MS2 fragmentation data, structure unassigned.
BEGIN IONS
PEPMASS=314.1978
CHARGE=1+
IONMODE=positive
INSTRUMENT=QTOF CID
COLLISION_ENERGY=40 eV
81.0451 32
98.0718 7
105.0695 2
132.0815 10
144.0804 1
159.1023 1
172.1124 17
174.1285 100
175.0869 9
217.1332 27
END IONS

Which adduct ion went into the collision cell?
[M+H]+
Which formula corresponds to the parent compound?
C17H23N5O
Best-matching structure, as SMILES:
CC(NC(=O)NCc1cc[nH]n1)c1cccc(N2CCCC2)c1
